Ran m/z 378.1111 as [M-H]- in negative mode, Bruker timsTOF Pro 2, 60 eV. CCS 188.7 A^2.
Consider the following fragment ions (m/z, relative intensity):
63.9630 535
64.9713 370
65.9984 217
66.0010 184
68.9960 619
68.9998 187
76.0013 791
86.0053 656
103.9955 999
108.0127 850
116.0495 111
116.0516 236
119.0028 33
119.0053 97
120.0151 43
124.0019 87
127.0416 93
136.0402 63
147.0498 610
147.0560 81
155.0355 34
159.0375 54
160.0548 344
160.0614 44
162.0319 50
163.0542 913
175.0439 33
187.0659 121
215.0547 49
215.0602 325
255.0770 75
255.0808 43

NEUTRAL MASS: 379.1177
PRECURSOR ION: C15H19F3N3O3S-
FRAGMENTS: 163.0542 C5H11N2O2S-, 108.0127 C2H6NO2S-, 103.9955 C3F2NO-
FORMULA: C15H20F3N3O3S
RDBE: 6
GROUPS: amide, sulfonamide, benzene ring, trifluoromethyl
SMILES: CN(C)S(=O)(=O)N(Cc1ccc(C(=O)NCC(F)(F)F)cc1)C1CC1
